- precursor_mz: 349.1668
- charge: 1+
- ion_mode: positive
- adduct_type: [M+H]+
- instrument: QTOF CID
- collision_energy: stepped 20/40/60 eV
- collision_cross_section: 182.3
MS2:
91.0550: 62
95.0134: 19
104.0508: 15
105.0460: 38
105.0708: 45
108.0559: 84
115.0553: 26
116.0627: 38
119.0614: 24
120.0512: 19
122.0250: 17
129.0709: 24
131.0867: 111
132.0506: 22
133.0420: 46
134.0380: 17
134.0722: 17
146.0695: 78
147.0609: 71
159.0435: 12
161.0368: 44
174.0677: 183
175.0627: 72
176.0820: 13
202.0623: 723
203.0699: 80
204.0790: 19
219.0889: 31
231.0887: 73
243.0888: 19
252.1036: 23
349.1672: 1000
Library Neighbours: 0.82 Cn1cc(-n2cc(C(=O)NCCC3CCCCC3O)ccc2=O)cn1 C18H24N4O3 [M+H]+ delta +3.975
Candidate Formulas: C14H26Cl2N6 (-0.2 ppm), C17H29FO2S2 (+0.6 ppm), C20H20N4O2 (+2.6 ppm), C14H22F2N4O4 (-4.0 ppm), C14H25ClN4O4 (+8.9 ppm); 60 CHNOPSFCl formulas within 10 ppm
Formula: C20H20N4O2
Diagnostic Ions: 91.0550 = benzyl/tropylium
Smiles: Cc1ccc(C2CC2NC(=O)c2ccc(=O)n(-c3cnn(C)c3)c2)cc1
